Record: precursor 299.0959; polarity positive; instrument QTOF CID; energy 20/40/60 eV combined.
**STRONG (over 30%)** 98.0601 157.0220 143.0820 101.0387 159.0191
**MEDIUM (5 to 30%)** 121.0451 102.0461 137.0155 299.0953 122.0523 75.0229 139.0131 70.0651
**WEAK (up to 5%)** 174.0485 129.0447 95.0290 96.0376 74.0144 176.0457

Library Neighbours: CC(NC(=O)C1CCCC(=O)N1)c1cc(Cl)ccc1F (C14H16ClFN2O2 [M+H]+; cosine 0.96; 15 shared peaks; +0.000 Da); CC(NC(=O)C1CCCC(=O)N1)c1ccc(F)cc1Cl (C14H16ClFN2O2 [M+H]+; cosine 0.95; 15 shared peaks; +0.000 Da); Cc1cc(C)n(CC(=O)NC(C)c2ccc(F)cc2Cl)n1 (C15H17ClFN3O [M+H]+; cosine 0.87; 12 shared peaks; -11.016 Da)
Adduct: [M+H]+
Formula: C14H16ClFN2O2
Precursor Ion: C14H17ClFN2O2+
Fragments: 157.0220 C8H7ClF+, 143.0820 C6H11N2O2+, 98.0601 C5H8NO+
Smiles: C1CCC(C(=O)NC(C)c2cccc(Cl)c2F)NC1=O
Name: (2R)-N-[(1R)-1-(3-chloro-2-fluorophenyl)ethyl]-6-oxopiperidine-2-carboxamide
